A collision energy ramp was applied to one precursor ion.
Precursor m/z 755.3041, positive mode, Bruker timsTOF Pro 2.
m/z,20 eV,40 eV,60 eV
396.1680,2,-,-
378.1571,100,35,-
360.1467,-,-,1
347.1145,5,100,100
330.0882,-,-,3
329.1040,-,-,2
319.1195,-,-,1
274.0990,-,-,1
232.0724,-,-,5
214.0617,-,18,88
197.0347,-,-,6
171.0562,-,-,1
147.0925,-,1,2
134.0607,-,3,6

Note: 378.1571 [C20H20N5O3+] is the top peak at low CE, replaced by 347.1145 [C19H15N4O3+] once the energy is high.
1. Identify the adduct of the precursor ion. [2M+H]+
2. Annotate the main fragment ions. 378.1571 C20H20N5O3+, 347.1145 C19H15N4O3+, 214.0617 C11H8N3O2+
3. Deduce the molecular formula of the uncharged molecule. C20H19N5O3
4. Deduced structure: CNC(=O)c1ccc(C)c(NC(=O)c2cc(C(N)=O)n(-c3ccccc3)n2)c1
